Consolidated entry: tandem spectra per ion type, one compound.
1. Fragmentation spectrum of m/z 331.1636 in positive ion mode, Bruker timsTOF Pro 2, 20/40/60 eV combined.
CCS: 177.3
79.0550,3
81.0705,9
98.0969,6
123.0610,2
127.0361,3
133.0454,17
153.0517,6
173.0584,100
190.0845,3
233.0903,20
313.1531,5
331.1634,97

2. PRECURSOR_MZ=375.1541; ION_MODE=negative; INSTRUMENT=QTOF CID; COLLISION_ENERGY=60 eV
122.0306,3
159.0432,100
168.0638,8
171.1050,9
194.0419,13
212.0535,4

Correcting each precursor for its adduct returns 330.1563 from 331.1636 as [M+H]+; 330.1559 from 375.1541 as [M+HCOO]-.
Neutral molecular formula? C16H21F3N2O2
Which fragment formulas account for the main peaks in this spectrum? from the [M+HCOO]- precursor, 194.0419 C10H6F2NO-; 159.0432 C8H6F3-
Best-matching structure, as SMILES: Cc1cc(C(F)(F)F)ccc1CNC(=O)NC1CCC(O)CC1
